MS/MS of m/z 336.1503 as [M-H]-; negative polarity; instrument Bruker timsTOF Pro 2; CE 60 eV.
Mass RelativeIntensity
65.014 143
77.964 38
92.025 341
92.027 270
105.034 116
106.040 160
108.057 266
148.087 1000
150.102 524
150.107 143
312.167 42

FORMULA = C15H23N5O2S
SMILES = n1(CC)nc(C)c(S(=O)(=O)Nc2nccc(CCCC)n2)c1C
